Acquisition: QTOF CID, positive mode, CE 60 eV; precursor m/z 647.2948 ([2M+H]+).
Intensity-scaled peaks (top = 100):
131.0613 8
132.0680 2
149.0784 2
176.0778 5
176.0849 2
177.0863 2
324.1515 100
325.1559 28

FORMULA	C19H18FN3O
PRECURSOR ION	C38H37F2N6O2+
SMILES	O=C(Cc1c[nH]c2ncccc12)NC1CCCc2ccc(F)cc21
